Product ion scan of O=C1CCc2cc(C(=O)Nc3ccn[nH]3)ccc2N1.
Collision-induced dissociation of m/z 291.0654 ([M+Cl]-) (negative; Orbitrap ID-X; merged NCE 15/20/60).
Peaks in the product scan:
(108.0206,48) <C4H2N3O->
(146.0615,8) <C9H8NO->
(255.0890,100) <C13H11N4O2->
